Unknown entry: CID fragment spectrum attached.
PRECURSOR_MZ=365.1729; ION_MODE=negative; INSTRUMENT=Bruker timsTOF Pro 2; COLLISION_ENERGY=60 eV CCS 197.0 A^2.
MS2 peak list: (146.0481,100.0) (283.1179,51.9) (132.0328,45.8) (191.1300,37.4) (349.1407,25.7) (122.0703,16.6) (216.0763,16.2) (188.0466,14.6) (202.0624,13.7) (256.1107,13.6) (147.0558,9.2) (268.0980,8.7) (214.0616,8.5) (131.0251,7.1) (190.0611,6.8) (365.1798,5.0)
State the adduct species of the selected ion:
[M-H]-
Top-ranked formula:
C19H22N6O2
Predicted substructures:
amide; benzene ring; piperidine; imidazole
Putative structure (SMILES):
Cn1c(=O)[nH]c2cc(C(=O)N3CCCC(c4nnc5n4CCC5)C3)ccc21
